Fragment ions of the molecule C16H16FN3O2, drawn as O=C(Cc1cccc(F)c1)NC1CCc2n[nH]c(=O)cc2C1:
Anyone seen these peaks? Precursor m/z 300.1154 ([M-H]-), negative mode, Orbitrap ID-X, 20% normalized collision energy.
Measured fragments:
300.1147 (999), 252.0564 (41), 190.0614 (780), 152.0510 (68), 147.0558 (480), 109.0454 (798), 41.9980 (753)
